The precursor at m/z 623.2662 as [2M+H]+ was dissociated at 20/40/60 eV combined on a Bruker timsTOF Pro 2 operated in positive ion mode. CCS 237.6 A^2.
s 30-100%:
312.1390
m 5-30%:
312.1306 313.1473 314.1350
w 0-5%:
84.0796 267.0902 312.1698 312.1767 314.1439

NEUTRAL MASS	311.1304
FORMULA	C14H21N3O3S
FRAGMENTS	84.0796 C5H10N+
SMILES	C1CNC(CNS(=O)(=O)c2cccc(C(=O)N(C)C)c2)C1
